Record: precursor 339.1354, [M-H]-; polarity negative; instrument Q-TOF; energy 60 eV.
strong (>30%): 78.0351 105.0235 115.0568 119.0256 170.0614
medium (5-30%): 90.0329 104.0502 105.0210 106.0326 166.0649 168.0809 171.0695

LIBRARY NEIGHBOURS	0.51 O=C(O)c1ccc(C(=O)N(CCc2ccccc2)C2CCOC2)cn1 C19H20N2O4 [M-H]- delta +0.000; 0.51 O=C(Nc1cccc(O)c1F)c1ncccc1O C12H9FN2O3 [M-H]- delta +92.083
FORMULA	C19H20N2O4
FRAGMENTS	171.0695 C11H9NO-; 170.0614 C11H8NO-; 119.0256 C6H3N2O-; 115.0568 C9H7-; 106.0326 C6H4NO-; 105.0235 C6H3NO-; 104.0502 C7H6N-; 78.0351 C5H4N-
RDBE	11
SMILES	O=C(O)c1cccc(C(=O)N(Cc2ccccc2)CC2CCCO2)n1
